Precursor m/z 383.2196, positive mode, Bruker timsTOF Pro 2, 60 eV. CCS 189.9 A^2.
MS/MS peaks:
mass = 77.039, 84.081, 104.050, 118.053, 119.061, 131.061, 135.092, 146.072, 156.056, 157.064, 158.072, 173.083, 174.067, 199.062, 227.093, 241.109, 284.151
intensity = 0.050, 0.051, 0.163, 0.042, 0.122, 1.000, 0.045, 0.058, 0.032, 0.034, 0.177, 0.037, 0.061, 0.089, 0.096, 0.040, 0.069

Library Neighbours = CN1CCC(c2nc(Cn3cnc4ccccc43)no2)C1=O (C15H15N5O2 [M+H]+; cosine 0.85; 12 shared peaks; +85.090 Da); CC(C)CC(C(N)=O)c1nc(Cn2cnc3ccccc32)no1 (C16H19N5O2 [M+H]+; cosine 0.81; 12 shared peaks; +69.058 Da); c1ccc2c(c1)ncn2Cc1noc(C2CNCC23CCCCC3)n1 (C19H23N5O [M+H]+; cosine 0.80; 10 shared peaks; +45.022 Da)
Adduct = [M+H]+
Neutral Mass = 382.2117
Candidate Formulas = C18H35ClO6 (+0.3 ppm), C12H28ClFN10O (+0.8 ppm), C20H26N6O2 (+1.6 ppm), C18H31N4O3P (-2.8 ppm); 54 CHNOPSFCl formulas within 10 ppm
Formula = C20H26N6O2
Fragments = 284.151 C15H18N5O+; 227.093 C12H11N4O+; 199.062 C10H7N4O+; 131.061 C8H7N2+; 119.061 C7H7N2+
Diagnostic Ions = 84.081 = tetrahydropyridinium (piperidine type); 77.039 = phenyl
Smiles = CC(C)CNC(=O)N1CCCC(c2nc(Cn3cnc4ccccc43)no2)C1
